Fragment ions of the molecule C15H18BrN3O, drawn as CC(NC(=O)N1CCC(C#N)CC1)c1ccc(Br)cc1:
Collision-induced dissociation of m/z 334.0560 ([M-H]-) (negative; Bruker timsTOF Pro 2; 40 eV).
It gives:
78.918   1.000 = Br-
107.062   0.407 = C6H7N2-
109.077   0.073 = C6H9N2-
223.967   0.049
CCS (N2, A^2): 175.3
